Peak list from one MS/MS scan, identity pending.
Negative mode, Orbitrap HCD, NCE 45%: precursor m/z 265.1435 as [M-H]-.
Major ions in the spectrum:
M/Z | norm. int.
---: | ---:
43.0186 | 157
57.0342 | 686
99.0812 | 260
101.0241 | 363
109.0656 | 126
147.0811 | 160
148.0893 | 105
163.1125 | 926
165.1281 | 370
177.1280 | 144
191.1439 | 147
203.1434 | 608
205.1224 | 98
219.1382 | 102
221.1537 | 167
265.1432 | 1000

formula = C15H22O4
rdbe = 5
class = Diterpenoids
smiles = CC1C(=O)CC2C3C(O)CC(C(=O)O)C12CC3(C)C
